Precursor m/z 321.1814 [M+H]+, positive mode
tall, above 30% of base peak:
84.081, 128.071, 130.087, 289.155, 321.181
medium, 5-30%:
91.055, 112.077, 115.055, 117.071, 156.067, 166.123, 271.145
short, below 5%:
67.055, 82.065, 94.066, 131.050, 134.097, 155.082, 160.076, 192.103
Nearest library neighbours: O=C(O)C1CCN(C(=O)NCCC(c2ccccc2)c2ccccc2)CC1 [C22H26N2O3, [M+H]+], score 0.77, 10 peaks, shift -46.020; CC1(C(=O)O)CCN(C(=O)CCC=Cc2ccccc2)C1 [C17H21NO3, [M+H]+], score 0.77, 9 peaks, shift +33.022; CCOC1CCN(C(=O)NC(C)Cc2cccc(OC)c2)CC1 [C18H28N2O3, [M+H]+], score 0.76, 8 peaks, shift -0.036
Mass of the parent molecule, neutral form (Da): 320.1736
Which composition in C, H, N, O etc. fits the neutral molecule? C17H24N2O4
Parent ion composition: C17H25N2O4+
Major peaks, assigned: 289.155 C16H21N2O3+, 130.087 C6H12NO2+, 128.071 C6H10NO2+, 112.077 C6H10NO+, 84.081 C5H10N+
Informative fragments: 91.055 = benzyl/tropylium, 84.081 = tetrahydropyridinium (piperidine type)
Molecular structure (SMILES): COCC(Cc1ccccc1)NC(=O)N1CCCC(C(=O)O)C1
What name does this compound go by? (3R)-1-[(1-methoxy-3-phenylpropan-2-yl)carbamoyl]piperidine-3-carboxylic acid
Instrument: Bruker timsTOF Pro 2
Collision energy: 20/40/60 eV combined
Collision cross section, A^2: 170.4
